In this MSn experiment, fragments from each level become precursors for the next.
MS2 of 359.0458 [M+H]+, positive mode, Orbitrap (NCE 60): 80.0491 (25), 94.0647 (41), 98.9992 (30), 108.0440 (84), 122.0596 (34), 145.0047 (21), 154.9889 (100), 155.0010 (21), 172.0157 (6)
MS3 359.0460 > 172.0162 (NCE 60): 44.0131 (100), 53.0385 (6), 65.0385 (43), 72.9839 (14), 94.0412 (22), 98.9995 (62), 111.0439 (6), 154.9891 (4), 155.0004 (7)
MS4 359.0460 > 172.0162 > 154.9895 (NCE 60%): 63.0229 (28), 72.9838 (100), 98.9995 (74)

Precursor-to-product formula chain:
C14H16ClN2O5S+ -(C7H9NO3S)-> C7H7ClNO2+ -(H3N)-> C7H4ClO2+
Composition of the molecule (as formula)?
C14H15ClN2O5S
Structure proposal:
NC(=O)C1CCS(=O)(=O)C12CN(C(=O)c1ccc(Cl)c(O)c1)C2
Identity:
2-(4-chloro-3-hydroxybenzoyl)-5,5-dioxo-5lambda6-thia-2-azaspiro[3.4]octane-8-carboxamide
